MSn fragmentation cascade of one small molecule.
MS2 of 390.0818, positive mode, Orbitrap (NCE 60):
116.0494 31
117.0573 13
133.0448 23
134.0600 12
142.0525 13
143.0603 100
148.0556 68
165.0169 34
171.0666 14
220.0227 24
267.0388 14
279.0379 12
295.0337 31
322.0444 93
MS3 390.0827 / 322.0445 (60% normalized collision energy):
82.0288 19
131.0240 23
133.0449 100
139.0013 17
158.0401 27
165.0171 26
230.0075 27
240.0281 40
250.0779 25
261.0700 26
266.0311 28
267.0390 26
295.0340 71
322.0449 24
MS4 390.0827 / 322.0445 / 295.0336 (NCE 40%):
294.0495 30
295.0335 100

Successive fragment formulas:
C20H13FN5OS+, minus C3H4N2 gives C17H9FN3OS+, minus CHN gives C16H8FN2OS+
1. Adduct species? [M+H]+
2. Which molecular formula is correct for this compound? C20H12FN5OS
3. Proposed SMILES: c1(-c2nc3cc(-c4ccc(F)cc4)sc3c(=O)[nH]2)ccnc(-n2cccn2)c1
